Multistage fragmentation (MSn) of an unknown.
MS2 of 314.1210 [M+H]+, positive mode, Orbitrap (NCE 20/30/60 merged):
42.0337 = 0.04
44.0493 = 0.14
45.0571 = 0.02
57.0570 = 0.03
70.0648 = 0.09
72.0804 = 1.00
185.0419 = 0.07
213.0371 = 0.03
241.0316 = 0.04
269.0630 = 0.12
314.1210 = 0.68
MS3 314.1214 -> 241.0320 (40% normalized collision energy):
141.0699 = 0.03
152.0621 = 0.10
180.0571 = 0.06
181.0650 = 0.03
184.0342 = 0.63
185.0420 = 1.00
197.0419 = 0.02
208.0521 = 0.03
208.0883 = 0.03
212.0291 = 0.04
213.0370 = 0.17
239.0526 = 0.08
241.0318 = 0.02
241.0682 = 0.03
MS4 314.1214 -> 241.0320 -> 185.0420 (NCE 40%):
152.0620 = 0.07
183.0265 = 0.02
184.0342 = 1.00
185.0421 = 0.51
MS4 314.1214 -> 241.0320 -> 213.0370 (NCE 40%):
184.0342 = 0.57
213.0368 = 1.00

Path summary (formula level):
C18H20NO2S+ -(C4H11N)-> C14H9O2S+ -(C2O2)-> C12H9S+
C18H20NO2S+ -(C4H11N)-> C14H9O2S+ -(CO)-> C13H9OS+
1. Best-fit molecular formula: C18H19NO2S
2. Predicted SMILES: CN(C)CCOc1ccc2c(c1)Sc1ccccc1CC2=O
